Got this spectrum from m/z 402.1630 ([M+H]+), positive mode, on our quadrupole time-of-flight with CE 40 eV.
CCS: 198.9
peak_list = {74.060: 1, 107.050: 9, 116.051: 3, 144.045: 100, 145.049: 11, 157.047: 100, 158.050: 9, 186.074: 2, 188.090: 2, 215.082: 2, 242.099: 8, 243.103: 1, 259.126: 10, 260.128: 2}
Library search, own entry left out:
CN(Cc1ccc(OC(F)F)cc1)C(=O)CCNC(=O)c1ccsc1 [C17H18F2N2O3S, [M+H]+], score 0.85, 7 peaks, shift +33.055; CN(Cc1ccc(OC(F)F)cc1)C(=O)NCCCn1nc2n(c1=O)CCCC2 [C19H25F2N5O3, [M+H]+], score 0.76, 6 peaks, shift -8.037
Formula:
C21H21F2N3O3
Which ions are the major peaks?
259.126 C12H17F2N2O2+; 242.099 C12H14F2NO2+; 157.047 C8H7F2O+; 107.050 C7H7O+
Informative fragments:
107.050 = hydroxybenzyl
Output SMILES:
CN(Cc1ccc(OC(F)F)cc1)C(=O)CCNC(=O)c1c[nH]c2ccccc12
So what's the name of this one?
N-{[4-(difluoromethoxy)phenyl]methyl}-3-[(1H-indol-3-yl)formamido]-N-methylpropanamide
